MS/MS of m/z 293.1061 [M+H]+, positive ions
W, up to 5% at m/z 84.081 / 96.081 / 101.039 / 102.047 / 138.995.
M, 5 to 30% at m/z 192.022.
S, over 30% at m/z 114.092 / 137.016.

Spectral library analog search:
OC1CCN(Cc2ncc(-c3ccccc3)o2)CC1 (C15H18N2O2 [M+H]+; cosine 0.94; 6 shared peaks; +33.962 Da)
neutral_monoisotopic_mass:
292.0979
Which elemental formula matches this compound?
C15H17ClN2O2
Proposed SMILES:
OC1CCCN(Cc2ncc(-c3ccc(Cl)cc3)o2)C1
Which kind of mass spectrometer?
Bruker timsTOF Pro 2
CE:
40 eV
Collision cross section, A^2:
174.0
